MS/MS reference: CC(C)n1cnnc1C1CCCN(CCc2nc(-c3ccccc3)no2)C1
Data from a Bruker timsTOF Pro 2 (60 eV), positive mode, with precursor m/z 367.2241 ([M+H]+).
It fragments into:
70.066 = 57
94.066 = 59
96.056 = 977
96.081 = 331
122.072 = 999
124.087 = 318
131.061 = 88
137.083 = 123
138.103 = 209
153.114 = 80
164.118 = 196
165.114 = 606
